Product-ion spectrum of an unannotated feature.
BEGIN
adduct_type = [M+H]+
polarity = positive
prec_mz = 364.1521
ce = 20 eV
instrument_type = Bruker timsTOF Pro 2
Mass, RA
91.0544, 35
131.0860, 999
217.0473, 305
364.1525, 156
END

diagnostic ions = 91.0544 = benzyl/tropylium
formula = C20H20F3NO2
smiles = O=C(NC(c1ccccc1)C1CC1)c1ccc(COCC(F)(F)F)cc1
name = N-[cyclopropyl(phenyl)methyl]-4-[(2,2,2-trifluoroethoxy)methyl]benzamide
